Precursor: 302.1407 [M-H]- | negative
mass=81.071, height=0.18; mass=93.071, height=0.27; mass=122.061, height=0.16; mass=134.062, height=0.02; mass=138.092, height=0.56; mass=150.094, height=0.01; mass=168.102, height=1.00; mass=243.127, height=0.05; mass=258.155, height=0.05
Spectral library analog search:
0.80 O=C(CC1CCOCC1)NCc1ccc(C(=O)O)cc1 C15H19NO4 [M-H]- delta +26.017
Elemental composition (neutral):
C17H21NO4
double_bond_equivalents:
8
SMILES:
CN(Cc1ccc(C(=O)O)cc1)C(=O)C1CC12CCOCC2
Instrument:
Bruker timsTOF Pro 2
Collision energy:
40 eV
Collision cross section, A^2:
197.2
